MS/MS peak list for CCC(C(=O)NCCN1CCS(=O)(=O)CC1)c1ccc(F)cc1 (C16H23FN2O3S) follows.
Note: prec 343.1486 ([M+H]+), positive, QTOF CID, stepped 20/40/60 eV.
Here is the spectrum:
Mass;Intensity
208.114;1.000
109.046;0.909
343.149;0.402
179.076;0.200
137.077;0.183
136.033;0.086
162.059;0.077
108.037;0.029
83.029;0.024
CCS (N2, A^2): 183.3
